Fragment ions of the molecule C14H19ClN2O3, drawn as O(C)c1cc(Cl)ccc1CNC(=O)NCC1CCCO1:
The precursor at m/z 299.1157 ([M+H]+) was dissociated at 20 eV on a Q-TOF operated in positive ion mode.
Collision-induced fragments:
- 299.116: 4.6%
- 155.026: 28.8%
- 102.092: 100.0%
- 85.065: 17.4%
